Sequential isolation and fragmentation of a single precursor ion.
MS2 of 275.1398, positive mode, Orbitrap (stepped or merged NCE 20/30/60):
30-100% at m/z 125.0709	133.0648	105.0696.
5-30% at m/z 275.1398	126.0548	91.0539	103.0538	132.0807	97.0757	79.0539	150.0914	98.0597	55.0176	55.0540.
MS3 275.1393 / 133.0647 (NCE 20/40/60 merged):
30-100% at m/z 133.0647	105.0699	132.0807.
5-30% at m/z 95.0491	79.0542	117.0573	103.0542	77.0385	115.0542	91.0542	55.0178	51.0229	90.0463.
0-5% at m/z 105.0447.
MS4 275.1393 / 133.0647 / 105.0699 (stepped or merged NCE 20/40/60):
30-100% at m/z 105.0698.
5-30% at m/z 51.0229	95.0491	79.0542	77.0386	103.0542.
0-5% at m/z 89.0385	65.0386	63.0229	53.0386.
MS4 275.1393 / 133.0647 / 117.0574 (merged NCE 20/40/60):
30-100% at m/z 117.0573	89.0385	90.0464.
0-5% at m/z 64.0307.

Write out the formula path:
C15H19N2O3+, minus C6H10N2O2 gives C9H9O+, minus CO gives C8H9+
adduct: [M+H]+
formula: C15H18N2O3
smiles: O=C(CC1CCNC1=O)NC1(c2ccccc2)COC1
